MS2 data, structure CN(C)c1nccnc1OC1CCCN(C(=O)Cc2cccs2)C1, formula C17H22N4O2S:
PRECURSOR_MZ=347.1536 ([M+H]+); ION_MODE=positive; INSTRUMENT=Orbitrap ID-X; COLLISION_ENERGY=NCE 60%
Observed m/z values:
strong (>30%): 84.080
medium (5-30%): 56.049 97.010 140.082 208.079
weak (<5%): 67.054 110.060 125.058
